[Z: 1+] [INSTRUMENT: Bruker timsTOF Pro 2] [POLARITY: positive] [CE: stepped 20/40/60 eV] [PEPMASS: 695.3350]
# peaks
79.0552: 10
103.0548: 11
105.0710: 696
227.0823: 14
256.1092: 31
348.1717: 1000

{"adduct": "[2M+H]+", "formula": "C21H21N3O2", "smiles": "Cc1ccc(CN2CC(c3nc(-c4ccc(C)cc4)no3)CC2=O)cc1", "name": "4-[3-(4-methylphenyl)-1,2,4-oxadiazol-5-yl]-1-[(4-methylphenyl)methyl]pyrrolidin-2-one"}
